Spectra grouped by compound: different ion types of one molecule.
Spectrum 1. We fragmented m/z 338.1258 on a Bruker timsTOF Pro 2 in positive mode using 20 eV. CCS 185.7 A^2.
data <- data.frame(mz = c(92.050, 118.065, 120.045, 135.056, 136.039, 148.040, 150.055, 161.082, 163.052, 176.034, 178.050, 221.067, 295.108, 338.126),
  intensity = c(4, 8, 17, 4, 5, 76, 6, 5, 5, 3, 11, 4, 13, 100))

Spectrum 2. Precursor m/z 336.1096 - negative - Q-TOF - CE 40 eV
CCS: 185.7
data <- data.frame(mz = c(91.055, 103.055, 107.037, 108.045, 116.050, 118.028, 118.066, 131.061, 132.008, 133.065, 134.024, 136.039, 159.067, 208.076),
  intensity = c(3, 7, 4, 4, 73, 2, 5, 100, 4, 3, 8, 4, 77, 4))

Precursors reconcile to 337.1185 from 338.1258 as [M+H]+; 337.1169 from 336.1096 as [M-H]-.
Formula: C17H15N5O3
Fragments: from the [M+H]+ precursor, 178.050 C9H8NO3+; 150.055 C8H8NO2+; 148.040 C8H6NO2+; 120.045 C7H6NO+; 118.065 C8H8N+
Smiles: Cc1ccccc1-c1nnn(CC(=O)Nc2ccc3c(c2)OCO3)n1
